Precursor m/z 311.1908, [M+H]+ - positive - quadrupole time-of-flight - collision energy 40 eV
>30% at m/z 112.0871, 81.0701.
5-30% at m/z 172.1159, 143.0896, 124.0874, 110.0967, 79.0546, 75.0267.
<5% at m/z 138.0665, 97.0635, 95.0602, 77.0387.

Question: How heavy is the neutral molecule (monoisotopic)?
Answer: 310.1827
Question: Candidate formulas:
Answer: C15H26N4OS (+2.6 ppm), C17H27ClN2O (+7.5 ppm), C8H23FN10S (+7.5 ppm); 21 CHNOPSFCl formulas within 10 ppm
Question: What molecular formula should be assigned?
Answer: C15H26N4OS
Question: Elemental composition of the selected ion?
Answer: C15H27N4OS+
Question: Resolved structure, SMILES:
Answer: CCSC1CCCCC1NCC(=O)Nc1cc(C)nn1C
Question: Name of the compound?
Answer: N-(1,3-dimethyl-1H-pyrazol-5-yl)-2-{[2-(ethylsulfanyl)cyclohexyl]amino}acetamide
